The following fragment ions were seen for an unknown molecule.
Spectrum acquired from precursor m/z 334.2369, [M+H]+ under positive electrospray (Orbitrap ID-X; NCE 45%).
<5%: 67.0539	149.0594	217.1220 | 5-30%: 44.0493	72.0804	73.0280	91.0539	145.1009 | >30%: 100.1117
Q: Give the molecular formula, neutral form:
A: C20H31NO3
Q: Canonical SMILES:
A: CCN(CC)CCOCCOC(=O)C1(c2ccccc2)CCCC1
Q: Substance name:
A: carbetapentane
